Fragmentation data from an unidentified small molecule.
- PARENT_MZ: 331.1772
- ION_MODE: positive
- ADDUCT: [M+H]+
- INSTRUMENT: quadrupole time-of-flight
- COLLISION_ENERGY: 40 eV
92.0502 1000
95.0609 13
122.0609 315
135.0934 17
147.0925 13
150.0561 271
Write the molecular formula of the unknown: C17H22N4O3
2D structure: COc1cc(C)cnc1C(=O)N1CC(CO)C(c2cnn(C)c2)C1
